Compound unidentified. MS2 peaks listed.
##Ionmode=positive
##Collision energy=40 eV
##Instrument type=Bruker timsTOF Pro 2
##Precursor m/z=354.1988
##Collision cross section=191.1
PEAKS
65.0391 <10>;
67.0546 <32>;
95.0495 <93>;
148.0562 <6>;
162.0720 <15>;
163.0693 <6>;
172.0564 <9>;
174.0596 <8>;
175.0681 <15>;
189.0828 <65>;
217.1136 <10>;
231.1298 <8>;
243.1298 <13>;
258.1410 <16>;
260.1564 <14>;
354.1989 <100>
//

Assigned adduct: [M+H]+. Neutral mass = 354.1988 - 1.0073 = 353.1915 Da.
The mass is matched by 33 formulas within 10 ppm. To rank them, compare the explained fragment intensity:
C21H24FN3O +3.3 ppm, 98%
C16H27N5O2S +8.4 ppm, 98%
C19H29FNO2P -1.3 ppm, 97%
C20H29ClFNO -1.8 ppm, 97%
Coverage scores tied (C21H24FN3O, C16H27N5O2S); formula set to C21H24FN3O (+3.3 ppm, RDBE 11).
Annotated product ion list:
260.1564 C15H19FN3+, loss of C6H6O
258.1410 C15H17FN3+, loss of C6H8O
243.1298 C15H16FN2+, loss of C6H9NO
189.0828 C11H10FN2+, loss of C10H15NO
175.0681 C10H8FN2+, loss of C11H17NO
95.0495 C6H7O+, loss of C15H18FN3
67.0546 C5H7+, loss of C16H18FN3O
Here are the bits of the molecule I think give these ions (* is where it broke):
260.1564 *N1Cc2cnn(-c3ccc(F)cc3)c2CC(C)(C)C1
258.1410 *N1Cc2cnn(-c3ccc(F)cc3)c2CC(C)(C)C1
243.1298 *Cc1cnn(-c2ccc(F)cc2)c1CC(C)(C)C*
189.0828 *Cc1cnn(-c2ccc(F)cc2)c1C*
Everything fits 1-[1-(4-fluorophenyl)-7,7-dimethyl-1H,4H,5H,6H,7H,8H-pyrazolo[4,3-c]azepin-5-yl]-4-methylpent-2-yn-1-one, C21H24FN3O, SMILES CC(C)C#CC(=O)N1Cc2cnn(-c3ccc(F)cc3)c2CC(C)(C)C1.
